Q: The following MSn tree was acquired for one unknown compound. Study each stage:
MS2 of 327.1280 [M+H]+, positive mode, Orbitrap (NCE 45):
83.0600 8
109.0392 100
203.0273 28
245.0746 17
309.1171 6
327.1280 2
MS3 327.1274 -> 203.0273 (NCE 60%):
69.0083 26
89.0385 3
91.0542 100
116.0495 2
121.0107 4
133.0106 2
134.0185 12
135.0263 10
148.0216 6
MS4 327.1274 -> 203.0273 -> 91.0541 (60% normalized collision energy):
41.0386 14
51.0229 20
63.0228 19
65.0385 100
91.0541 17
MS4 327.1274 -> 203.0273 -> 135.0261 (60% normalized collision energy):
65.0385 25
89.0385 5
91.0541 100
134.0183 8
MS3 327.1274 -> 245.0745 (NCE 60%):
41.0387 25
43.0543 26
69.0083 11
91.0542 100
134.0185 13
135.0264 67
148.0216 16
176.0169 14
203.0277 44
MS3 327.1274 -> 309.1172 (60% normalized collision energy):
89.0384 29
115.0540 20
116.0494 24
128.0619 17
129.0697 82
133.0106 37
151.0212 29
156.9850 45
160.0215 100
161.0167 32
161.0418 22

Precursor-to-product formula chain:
C17H19N4OS+ -(C7H12N2)-> C10H7N2OS+
C17H19N4OS+ -(C4H6N2)-> C13H13N2OS+
C17H19N4OS+ -(H2O)-> C17H17N4S+
formula: C17H18N4OS
smiles: CC(C)c1ccc(-c2csc(NC(=O)c3ccnn3C)n2)cc1
